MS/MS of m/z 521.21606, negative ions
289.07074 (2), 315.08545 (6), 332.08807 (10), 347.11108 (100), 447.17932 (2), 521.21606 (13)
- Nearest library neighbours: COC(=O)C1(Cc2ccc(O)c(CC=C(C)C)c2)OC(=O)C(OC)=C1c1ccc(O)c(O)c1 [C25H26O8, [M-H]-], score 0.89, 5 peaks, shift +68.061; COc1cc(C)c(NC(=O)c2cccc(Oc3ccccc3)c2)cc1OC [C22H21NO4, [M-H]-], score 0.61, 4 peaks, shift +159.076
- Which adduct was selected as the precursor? [M-H]-
- Which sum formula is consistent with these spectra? C30H34O8
- Molecular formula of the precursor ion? C30H33O8-
- What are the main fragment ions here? 347.11108 C18H19O7-, 332.08807 C17H16O7-, 315.08545 C17H15O6-
- Instrument: Orbitrap ID-X
- Energy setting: NCE 20%
